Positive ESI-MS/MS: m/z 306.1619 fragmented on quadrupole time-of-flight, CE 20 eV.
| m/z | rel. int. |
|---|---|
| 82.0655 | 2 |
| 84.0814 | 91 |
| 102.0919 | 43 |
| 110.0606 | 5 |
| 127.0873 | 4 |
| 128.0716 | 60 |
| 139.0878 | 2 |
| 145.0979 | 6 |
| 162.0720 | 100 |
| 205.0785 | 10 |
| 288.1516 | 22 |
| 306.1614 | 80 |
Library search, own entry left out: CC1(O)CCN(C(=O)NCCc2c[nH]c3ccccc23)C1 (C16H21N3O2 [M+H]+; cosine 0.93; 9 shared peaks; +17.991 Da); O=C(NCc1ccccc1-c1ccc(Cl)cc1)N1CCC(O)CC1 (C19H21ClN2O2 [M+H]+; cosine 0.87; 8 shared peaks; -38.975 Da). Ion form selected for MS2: [M+H]+. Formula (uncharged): C16H20FN3O2. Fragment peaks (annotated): 288.1516 C16H19FN3O+; 162.0720 C10H9FN+; 128.0716 C6H10NO2+; 102.0919 C5H12NO+; 84.0814 C5H10N+. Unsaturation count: 8. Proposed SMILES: CC1(O)CCN(C(=O)NCCc2c[nH]c3cc(F)ccc23)C1.
